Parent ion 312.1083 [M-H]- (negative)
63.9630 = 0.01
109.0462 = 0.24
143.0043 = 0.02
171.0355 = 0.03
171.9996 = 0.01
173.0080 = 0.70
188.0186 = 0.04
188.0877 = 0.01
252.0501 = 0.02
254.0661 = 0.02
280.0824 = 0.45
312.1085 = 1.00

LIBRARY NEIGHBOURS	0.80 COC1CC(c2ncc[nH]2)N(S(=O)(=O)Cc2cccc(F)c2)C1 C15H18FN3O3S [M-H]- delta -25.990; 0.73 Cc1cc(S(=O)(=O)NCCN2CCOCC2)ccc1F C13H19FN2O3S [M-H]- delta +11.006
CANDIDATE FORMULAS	C15H20FNO3S (+2.5 ppm), C9H16N9O2P (-2.8 ppm), C15H23NO2S2 (-4.6 ppm); 37 CHNOPSFCl formulas within 10 ppm
FORMULA	C15H20FNO3S
FRAGMENTS	280.0824 C14H15FNO2S-; 188.0186 C7H7FNO2S-; 173.0080 C7H6FO2S-; 109.0462 C7H6F-
NEUTRAL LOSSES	CH4O (methanol) to 280.0824
SMILES	COC1CC(NS(=O)(=O)Cc2cccc(F)c2)C12CCC2
INSTRUMENT	Bruker timsTOF Pro 2
COLLISION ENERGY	20 eV
CCS	171.8
